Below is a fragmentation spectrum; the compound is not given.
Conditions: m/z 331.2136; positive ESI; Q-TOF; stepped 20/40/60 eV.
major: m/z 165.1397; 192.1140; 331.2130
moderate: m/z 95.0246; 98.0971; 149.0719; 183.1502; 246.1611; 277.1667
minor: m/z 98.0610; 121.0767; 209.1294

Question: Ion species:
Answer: [M+H]+
Question: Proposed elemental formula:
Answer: C18H26N4O2
Question: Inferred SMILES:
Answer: C1CCC(CN2CCCC2=O)N(C(=O)c2ccnn2C2CCC2)C1
